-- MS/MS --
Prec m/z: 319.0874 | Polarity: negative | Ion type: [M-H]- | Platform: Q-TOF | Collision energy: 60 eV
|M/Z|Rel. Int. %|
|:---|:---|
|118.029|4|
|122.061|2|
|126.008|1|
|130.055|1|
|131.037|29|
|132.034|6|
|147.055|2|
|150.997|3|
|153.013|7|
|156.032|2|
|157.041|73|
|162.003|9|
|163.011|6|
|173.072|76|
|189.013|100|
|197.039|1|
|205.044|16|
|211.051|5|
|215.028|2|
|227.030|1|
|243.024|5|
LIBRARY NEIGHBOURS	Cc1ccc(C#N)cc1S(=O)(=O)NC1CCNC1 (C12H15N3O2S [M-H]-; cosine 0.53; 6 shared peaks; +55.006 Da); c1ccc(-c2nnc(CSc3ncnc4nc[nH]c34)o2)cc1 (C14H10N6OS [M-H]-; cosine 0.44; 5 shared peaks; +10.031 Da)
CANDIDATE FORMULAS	C14H22ClO4P (+0.8 ppm), C14H16N4O3S (+1.1 ppm), C11H17FN4O4S (-2.4 ppm), C9H17ClN8OS (+3.8 ppm); 72 CHNOPSFCl formulas within 10 ppm
FORMULA	C14H16N4O3S
FRAGMENTS	243.024 C12H7N2O2S-; 205.044 C10H9N2OS-; 189.013 C9H5N2OS-; 157.041 C9H5N2O-; 153.013 C6H5N2OS-
GROUPS	amide, imide, methoxy, urea, thioether, benzene ring, imidazole
SMILES	c1(-n2ccnc2SCCC(=O)NC(N)=O)cccc(OC)c1
